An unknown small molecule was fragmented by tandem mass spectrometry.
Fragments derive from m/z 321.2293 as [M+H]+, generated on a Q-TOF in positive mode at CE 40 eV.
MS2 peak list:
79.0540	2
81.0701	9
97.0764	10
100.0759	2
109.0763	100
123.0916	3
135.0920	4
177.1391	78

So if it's [M+H]+, the molecule itself is 321.2293 - 1.0073 = 320.2220 Da.
There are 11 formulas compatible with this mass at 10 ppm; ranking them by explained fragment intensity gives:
C17H28N4O2 +2.5 ppm, 98%
C10H25FN10O +7.3 ppm, 98%
C12H26F2N8 -8.8 ppm, 60%
Parsimony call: C17H28N4O2 (+2.5 ppm, RDBE 6) beats C10H25FN10O, which covers the fragments equally but needs more heteroatom kinds.
Candidate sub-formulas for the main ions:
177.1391 C11H17N2+, loss of C6H12N2O2
135.0920 C8H11N2+, loss of C9H18N2O2
109.0763 C6H9N2+, loss of C11H20N2O2
97.0764 C5H9N2+, loss of C12H20N2O2
81.0701 C6H9+, loss of C11H20N4O2
Parts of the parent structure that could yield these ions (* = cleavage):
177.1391 *Cc1cn(C)nc1C1CCCCC1
97.0764 *Cc1cn(C)nc1*
81.0701 *C1CCCCC1
Hence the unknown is COC1CC(C(N)=O)N(Cc2cn(C)nc2C2CCCCC2)C1, corresponding to C17H28N4O2.
